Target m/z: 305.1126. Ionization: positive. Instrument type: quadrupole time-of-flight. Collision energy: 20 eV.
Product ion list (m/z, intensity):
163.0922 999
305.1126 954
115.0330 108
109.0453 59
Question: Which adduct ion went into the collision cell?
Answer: [M+H]+
Question: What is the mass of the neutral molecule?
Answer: 304.1046
Question: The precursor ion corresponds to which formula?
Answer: C16H18FN2OS+
Question: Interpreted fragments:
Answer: 163.0922 C11H12F+; 109.0453 C7H6F+
Question: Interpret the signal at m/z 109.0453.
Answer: C7H6F+
Question: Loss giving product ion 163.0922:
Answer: C5H6N2OS
Question: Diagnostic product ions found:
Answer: 109.0453 = fluorobenzyl
Question: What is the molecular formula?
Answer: C16H17FN2OS
Question: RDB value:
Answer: 9
Question: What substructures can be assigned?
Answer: amide, benzene ring, thiazole, aryl fluoride
Question: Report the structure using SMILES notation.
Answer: Cc1csc(NC(=O)C2(c3ccccc3F)CCCC2)n1
